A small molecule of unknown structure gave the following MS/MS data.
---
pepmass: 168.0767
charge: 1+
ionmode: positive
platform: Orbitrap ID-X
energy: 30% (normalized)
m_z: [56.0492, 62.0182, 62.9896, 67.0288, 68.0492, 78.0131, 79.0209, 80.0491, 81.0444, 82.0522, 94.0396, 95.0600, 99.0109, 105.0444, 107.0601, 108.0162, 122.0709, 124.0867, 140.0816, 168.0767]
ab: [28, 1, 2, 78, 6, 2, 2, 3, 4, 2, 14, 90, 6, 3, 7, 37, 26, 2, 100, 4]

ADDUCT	[M+H]+
PRECURSOR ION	C7H10N3O2+
NEUTRAL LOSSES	CO (carbon monoxide) to 140.0816; CH2O2 (formic acid (or H2O + CO)) to 122.0709; C3H6O2 (C3H6O2 (methyl acetate or propionic acid)) to 94.0396
FORMULA	C7H9N3O2
SMILES	CCNc1cncc(C(=O)O)n1
